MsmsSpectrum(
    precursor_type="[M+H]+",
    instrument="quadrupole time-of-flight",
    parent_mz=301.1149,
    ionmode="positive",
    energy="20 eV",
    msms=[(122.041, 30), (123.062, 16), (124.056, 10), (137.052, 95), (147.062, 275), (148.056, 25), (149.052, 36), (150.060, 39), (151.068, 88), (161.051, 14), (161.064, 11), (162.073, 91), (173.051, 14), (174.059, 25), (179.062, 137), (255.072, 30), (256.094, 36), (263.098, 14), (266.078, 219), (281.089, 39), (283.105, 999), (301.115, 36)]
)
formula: C17H14F2N2O
smiles: N#Cc1c(F)cccc1N1CC(O)CC1c1cccc(F)c1
